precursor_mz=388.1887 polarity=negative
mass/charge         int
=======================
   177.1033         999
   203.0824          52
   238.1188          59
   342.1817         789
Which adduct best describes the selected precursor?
[M+HCOO]-
Monoisotopic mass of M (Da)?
343.1896
Which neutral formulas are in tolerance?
C19H25N3O3 (+2.6 ppm), C17H22FN7 (-4.6 ppm), C15H29F3NO2P (+4.9 ppm), C13H26N7O2P (+5.6 ppm); 40 CHNOPSFCl formulas within 10 ppm
So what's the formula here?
C19H25N3O3
Identify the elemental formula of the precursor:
C20H26N3O5-
Proposed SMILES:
Cc1cc(C(C)NC(=O)NCC(=O)NCCc2ccccc2)c(C)o1
Instrument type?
Bruker timsTOF Pro 2
Collision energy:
20 eV
CCS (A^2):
196.5
